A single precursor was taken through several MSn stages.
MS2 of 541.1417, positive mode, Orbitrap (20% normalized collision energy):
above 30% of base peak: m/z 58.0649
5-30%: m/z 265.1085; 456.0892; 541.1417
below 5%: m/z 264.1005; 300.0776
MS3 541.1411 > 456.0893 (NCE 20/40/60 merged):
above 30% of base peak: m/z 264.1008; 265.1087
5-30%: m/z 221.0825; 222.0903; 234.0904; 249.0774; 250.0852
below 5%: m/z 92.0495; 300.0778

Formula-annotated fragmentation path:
C25H26ClN6O4S+ -(C4H7NO)-> C21H19ClN5O3S+
1. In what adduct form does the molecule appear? [M+H]+
2. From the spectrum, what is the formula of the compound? C25H25ClN6O4S
3. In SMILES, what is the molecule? n1c(NS(=O)(=O)c2cccc(NC(=O)C(C)(C)N)c2)c(Nc2cc(OC)ccc2Cl)nc2ccccc12
4. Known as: Pilaralisib
